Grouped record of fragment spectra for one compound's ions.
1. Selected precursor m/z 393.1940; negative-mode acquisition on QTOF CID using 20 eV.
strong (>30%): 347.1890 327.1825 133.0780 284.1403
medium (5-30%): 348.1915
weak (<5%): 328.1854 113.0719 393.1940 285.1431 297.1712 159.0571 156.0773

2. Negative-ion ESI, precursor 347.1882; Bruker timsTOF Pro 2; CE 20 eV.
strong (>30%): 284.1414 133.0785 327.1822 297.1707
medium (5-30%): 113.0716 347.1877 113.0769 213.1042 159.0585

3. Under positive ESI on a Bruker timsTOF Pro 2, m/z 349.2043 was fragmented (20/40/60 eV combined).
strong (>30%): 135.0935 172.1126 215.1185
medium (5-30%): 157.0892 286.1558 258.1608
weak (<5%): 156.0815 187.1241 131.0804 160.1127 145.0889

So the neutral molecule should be 348.1958 from 393.1940 as [M+HCOO]-, 348.1955 from 347.1882 as [M-H]-, 348.1970 from 349.2043 as [M+H]+.
1. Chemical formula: C18H25FN4O2
2. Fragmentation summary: from the [M+H]+ precursor, 286.1558 C16H20N3O2+; 172.1126 C12H14N+; 135.0935 C5H12FN2O+
3. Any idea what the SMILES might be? c1c(CCNC(=O)NC(C)C(=O)NCCF)c2ccc(C)cc2n1C
